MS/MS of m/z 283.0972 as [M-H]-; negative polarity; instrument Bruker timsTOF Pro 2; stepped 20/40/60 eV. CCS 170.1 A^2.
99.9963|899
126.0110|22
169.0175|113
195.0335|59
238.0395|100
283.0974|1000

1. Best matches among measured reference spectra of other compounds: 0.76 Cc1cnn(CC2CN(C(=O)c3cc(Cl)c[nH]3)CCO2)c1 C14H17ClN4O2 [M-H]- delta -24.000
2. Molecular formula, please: C12H17ClN4O2
3. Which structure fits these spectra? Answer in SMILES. CN(C)C(=O)N1CCN(C(=O)c2cc(Cl)c[nH]2)CC1
